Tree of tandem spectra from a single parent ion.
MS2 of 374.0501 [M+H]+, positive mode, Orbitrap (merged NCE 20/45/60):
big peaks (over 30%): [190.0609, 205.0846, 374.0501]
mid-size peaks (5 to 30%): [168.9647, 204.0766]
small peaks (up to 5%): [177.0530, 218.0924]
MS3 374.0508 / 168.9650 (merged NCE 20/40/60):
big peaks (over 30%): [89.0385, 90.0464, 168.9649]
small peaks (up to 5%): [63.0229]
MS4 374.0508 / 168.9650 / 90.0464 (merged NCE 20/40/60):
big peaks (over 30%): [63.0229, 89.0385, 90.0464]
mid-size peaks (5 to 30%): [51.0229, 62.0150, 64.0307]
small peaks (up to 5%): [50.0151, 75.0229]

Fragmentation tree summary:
C17H17BrN3O2+, minus C10H11N3O2 gives C7H6Br+, minus Br gives C7H6+
Question: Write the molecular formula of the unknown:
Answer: C17H16BrN3O2
Question: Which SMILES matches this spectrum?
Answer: O=c1[nH]n2c(=O)c3c([nH]c2c1Cc1cccc(Br)c1)CCCC3
